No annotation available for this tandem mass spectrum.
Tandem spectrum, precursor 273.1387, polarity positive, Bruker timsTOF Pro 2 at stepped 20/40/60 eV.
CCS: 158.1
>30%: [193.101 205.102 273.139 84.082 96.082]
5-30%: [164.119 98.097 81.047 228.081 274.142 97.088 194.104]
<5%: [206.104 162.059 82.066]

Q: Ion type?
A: [M+H]+
Q: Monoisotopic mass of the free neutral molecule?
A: 272.1307
Q: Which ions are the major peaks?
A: 205.102 C8H17N2O2S+; 193.101 C7H17N2O2S+; 84.082 C5H10N+
Q: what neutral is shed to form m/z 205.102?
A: C3H4N2
Q: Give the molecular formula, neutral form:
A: C11H20N4O2S
Q: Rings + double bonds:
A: 4
Q: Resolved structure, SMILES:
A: CN(C)S(=O)(=O)C1CCCN(Cc2ncc[nH]2)C1
Q: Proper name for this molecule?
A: 1-[(1H-imidazol-2-yl)methyl]-N,N-dimethylpiperidine-3-sulfonamide
